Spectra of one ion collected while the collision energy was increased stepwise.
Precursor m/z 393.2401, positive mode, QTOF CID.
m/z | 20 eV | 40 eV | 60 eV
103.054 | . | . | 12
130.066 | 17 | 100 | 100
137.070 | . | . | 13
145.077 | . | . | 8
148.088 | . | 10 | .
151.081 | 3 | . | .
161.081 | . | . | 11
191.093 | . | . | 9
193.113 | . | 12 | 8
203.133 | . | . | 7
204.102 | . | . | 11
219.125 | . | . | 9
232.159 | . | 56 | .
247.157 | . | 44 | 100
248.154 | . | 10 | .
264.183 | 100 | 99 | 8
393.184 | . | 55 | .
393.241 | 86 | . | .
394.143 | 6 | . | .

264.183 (C13H22N5O+) dominates at low energy and 247.157 (C13H19N4O+) at high energy.
What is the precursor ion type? [M+H]+. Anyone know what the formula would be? C22H28N6O. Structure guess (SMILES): c1cc(CNC2CCCN(c3cc(N4CCOCC4)ncn3)C2)c2cc[nH]c2c1.
